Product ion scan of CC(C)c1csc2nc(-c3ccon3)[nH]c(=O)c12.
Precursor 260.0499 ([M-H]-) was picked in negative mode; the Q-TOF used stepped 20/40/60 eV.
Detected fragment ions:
Major, 30-100%: 202.007; 218.039; 232.054; 260.050
Moderate, 5-30%: 68.013; 203.015; 216.024; 217.032
Minor, 0-5%: 165.050
CCS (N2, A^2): 157.9
